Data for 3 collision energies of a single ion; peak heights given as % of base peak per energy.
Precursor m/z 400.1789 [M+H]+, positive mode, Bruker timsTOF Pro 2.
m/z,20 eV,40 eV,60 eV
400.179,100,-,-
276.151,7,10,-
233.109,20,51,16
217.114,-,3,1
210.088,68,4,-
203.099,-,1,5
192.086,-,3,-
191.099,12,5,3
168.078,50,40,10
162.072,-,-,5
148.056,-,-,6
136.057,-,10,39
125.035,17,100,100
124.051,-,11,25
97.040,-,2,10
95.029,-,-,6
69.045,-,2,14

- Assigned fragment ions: 233.109 C13H14FN2O+; 210.088 C9H12N3O3+; 191.099 C11H12FN2+; 69.045 C3H5N2+
- Based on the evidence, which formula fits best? C20H22FN5O3
- What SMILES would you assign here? Cc1nn(-c2ccccc2F)c(C)c1C1COCCN1C(=O)c1cn(C)c(=O)[nH]1
